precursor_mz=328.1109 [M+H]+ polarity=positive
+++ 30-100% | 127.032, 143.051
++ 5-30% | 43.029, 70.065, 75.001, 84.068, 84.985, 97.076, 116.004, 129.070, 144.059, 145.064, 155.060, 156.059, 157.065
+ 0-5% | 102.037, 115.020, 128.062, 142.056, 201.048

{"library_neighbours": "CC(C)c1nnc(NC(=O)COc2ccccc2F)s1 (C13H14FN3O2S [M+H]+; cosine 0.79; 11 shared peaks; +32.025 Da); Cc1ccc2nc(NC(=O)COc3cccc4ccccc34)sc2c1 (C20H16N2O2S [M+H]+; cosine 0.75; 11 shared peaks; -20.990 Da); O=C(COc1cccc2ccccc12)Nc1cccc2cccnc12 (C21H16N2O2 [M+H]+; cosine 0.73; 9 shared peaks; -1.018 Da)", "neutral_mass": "327.1041", "formula": "C17H17N3O2S", "rdbe": "11", "smiles": "CC(C)c1nnc(NC(=O)COc2ccc3ccccc3c2)s1", "instrument": "Orbitrap ID-X", "collision_energy": "NCE 60%"}
